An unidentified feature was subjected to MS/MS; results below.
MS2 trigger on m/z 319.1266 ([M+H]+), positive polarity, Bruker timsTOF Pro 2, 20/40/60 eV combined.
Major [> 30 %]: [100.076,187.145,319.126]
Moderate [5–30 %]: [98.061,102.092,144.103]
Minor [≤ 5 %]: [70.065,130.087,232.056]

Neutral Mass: 318.1184
Diagnostic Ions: 100.076 = methylene-morpholinium
Formula: C12H22N4O2S2
Rdbe: 4
Groups: alcohol, tertiary amine, thioether, morpholine
Smiles: CSc1nnc(CN(C)CC(O)CN2CCOCC2)s1
